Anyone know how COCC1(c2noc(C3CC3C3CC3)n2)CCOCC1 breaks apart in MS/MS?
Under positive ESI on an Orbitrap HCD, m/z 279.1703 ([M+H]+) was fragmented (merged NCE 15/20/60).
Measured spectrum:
**dominant (> 30 %)** 171.1129 [C8H15N2O2+]
**intermediate (5–30 %)** 53.0387 [C4H5+]; 55.0179 [C3H3O+]; 67.0542 [C5H7+]; 79.0543 [C6H7+]; 81.0698 [C6H9+]; 94.0652; 121.0759 [C7H9N2+]; 126.0792 [C6H10N2O+]; 139.0865 [C7H11N2O+]; 154.0862; 279.1710 [C15H23N2O3+]
**minor (≤ 5 %)** 41.0387 [C3H5+]; 95.0493 [C6H7O+]; 98.0841 [C5H10N2+]; 109.0647 [C7H9O+]; 122.0601; 126.0912; 153.1022 [C8H13N2O+]; 247.1449 [C14H19N2O2+]
